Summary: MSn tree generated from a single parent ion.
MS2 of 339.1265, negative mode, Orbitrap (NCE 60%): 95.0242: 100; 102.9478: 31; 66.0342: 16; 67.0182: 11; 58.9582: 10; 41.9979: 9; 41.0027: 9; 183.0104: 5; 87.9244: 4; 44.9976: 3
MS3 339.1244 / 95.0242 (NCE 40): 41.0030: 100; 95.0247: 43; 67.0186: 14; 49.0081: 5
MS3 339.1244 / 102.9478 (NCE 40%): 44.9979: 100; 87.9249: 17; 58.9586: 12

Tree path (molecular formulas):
C18H16FN4O2-, minus C14H13FN2O gives C4H3N2O-
- Give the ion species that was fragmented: [M-H]-
- Molecular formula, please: C18H17FN4O2
- Tentative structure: c1ccn(C(CNC(=O)c2ccc(=O)[nH]n2)Cc2cccc(F)c2)c1
- So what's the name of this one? N-(3-(3-fluorophenyl)-2-(1H-pyrrol-1-yl)propyl)-6-oxo-1,6-dihydropyridazine-3-carboxamide
